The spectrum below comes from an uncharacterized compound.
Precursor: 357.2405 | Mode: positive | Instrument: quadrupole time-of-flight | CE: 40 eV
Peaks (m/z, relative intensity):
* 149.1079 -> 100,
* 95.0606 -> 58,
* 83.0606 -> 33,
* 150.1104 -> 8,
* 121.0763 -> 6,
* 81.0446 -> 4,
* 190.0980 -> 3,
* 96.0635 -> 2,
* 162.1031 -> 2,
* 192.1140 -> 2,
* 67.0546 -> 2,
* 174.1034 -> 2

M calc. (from [M+H]+): 357.2405 - 1.0073 = 356.2332 Da
26 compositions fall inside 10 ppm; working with C19H28N6O (+2.1 ppm; RDBE 9).
Formulas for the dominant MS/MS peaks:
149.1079 C9H13N2+, loss of C10H16N4O
121.0763 C7H9N2+, loss of C12H20N4O
95.0606 C5H7N2+, loss of C14H22N4O
83.0606 C4H7N2+, loss of C15H22N4O
81.0446 C4H5N2+, loss of C15H24N4O
Explained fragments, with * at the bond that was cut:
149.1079 *Cc1ccnn1CC1CCC1
95.0606 *Cc1ccnn1C*
Candidate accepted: c1cc(CNCC2CCC(c3nc(C4CC4)n[nH]3)O2)n(CC2CCC2)n1, C19H28N6O.
